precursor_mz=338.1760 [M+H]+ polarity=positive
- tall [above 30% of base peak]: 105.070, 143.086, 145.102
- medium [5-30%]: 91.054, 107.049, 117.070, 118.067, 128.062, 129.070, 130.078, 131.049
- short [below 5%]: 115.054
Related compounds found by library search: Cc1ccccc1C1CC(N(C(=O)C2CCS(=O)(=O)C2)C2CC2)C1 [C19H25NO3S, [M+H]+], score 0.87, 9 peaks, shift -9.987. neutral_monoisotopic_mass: 337.1678. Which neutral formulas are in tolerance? C13H25ClFN5O2 (+1.9 ppm), C21H23NO3 (+2.8 ppm), C16H29F2NS2 (-6.6 ppm), C16H23F4NO2 (+6.6 ppm); 35 CHNOPSFCl formulas within 10 ppm. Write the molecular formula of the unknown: C21H23NO3. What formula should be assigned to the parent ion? C21H24NO3+. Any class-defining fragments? 91.054 = benzyl/tropylium. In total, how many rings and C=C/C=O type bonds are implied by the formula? 11. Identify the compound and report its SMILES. Cc1cccc(CC2CN(C(=O)CC(C(=O)O)c3ccccc3)C2)c1. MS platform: Bruker timsTOF Pro 2. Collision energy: 40 eV. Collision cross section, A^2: 179.9.
